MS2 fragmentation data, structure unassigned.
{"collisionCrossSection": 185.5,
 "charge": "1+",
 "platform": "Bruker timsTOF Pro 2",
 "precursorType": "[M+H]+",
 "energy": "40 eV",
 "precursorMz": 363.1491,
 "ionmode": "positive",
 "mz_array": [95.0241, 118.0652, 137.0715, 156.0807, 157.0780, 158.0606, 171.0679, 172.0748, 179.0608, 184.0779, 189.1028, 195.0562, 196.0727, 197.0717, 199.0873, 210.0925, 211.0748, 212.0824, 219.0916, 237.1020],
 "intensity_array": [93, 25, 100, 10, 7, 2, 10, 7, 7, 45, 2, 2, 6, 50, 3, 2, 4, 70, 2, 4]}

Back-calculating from [M+H]+, 363.1491 - 1.0073 yields a neutral mass of 362.1418 Da.
Of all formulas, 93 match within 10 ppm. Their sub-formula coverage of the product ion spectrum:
C15H16F2N8O +0.9 ppm, 100%
C17H20ClFN6 -1.0 ppm, 100%
C17H22N4O3S +1.6 ppm, 100%
C13H21F2N6O2P -3.7 ppm, 100%
Product-ion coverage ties C17H22N4O3S with C15H16F2N8O; formula assigned as C17H22N4O3S (+1.6 ppm, RDBE 9).
Going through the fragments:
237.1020 C15H13N2O+, loss of C2H10N2O2S
212.0824 C12H10N3O+, loss of C5H13NO2S
197.0717 C12H9N2O+, loss of C5H14N2O2S
184.0779 C9H14NOS+, loss of C8H9N3O2
137.0715 C7H9N2O+, loss of C10H14N2O2S
118.0652 C8H8N+, loss of C9H15N3O3S
95.0241 C4H3N2O+, loss of C13H20N2O2S
Pretty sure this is CCNS(=O)(=O)c1ccc2c(c1)N(C(=O)c1cnn(C(C)C)c1)CC2 - formula checks out as C17H22N4O3S.
